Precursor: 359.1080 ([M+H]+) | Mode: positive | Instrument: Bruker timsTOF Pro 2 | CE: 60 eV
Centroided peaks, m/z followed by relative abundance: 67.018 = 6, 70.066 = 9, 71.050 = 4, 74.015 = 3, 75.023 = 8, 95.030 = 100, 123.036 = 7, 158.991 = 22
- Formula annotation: C15H19FN2O5S
- 2D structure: C1CCC1(CC(=O)O)NC(=O)C(C)NS(=O)(=O)c1ccc(F)cc1
